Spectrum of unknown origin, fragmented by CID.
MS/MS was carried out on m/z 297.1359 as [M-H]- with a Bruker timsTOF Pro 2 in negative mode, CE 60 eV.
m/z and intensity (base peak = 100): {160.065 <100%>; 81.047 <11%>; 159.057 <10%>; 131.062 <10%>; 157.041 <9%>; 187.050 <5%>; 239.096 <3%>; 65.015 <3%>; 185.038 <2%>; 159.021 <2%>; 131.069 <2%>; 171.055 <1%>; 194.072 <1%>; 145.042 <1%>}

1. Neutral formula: C16H18N4O2
2. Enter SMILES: CCN1C(=O)CCc2cc(NC(=O)c3cnn(C)c3)ccc21
